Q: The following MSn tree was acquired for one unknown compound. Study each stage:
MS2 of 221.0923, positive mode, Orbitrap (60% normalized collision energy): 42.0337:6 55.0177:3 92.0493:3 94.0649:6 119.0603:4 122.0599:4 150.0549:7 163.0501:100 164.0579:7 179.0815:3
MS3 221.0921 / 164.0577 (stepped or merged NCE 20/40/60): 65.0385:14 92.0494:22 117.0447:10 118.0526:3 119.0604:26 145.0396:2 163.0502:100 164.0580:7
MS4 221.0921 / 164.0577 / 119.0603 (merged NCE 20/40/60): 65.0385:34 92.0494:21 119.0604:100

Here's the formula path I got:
C11H13N2O3+, minus C3H5O gives C8H8N2O2+, minus CHO2 gives C7H7N2+
adduct	[M+H]+
formula	C11H12N2O3
smiles	CN1CCC(=O)Nc2cc(C(=O)O)ccc21
name	1-methyl-4-oxo-2,3,4,5-tetrahydro-1H-1,5-benzodiazepine-7-carboxylic acid
